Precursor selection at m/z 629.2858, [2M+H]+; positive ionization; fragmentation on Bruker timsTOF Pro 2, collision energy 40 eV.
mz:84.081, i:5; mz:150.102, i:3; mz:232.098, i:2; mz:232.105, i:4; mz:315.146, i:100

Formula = C16H18N4O3
Diagnostic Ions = 84.081 = tetrahydropyridinium (piperidine type)
Smiles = Cc1nc(C2CCCCN2C(=O)c2cccc3c2OCO3)n[nH]1
Name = 1-(1,3-dioxaindane-4-carbonyl)-2-(5-methyl-1H-1,2,4-triazol-3-yl)piperidine
